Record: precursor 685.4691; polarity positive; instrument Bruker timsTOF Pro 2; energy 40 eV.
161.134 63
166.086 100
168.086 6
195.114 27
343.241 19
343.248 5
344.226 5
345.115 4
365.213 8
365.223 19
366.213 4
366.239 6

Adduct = [2M+H]+
Neutral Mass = 342.2307
Formula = C21H30N2O2
Groups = amide; benzene ring
Smiles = Cc1noc(C)c1C(C)CC(=O)NCc1c(C)c(C)c(C)c(C)c1C
Name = 3-(3,5-dimethyl-1,2-oxazol-4-yl)-N-[(2,3,4,5,6-pentamethylphenyl)methyl]butanamide
